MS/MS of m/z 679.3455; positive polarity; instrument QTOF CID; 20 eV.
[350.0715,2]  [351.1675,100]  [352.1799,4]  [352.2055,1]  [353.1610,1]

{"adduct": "[2M+Na]+", "formula": "C19H24N2O3", "fragments": "351.1675 C19H24N2NaO3+"}
